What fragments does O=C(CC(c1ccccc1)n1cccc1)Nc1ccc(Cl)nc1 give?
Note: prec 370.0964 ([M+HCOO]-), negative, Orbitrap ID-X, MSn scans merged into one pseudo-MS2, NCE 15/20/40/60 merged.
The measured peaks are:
STRONG [over 30%]: 66.0348 127.0069 324.0908 | MEDIUM [5 to 30%]: 257.0487 | WEAK [up to 5%]: 41.0031
